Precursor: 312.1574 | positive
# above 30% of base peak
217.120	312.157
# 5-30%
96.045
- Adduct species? [M+H]+
- Which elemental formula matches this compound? C15H17N7O
- Composition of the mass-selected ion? C15H18N7O+
- Assign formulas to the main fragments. 217.120 C10H13N6+, 96.045 C5H6NO+
- Tentative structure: Cn1ncc2c(N)nc(N3CCC(Oc4cccnc4)C3)nc21
- Which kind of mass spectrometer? Bruker timsTOF Pro 2
- CE: 20 eV
- CCS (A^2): 177.7
